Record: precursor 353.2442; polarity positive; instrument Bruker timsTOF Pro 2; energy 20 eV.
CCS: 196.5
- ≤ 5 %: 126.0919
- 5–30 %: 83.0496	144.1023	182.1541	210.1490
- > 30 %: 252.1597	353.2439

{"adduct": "[M+H]+", "precursor_ion": "C19H33N2O4+", "fragments": "252.1597 C14H22NO3+; 210.1490 C12H20NO2+; 182.1541 C11H20NO+; 144.1023 C7H14NO2+; 83.0496 C5H7O+", "formula": "C19H32N2O4", "groups": "amide, morpholine", "name": "N-(4-{2,6-dioxa-9-azaspiro[4.5]decane-9-carbonyl}cyclohexyl)-2,2-dimethylpropanamide", "smiles": "CC(C)(C)C(=O)NC1CCC(C(=O)N2CCOC3(CCOC3)C2)CC1"}
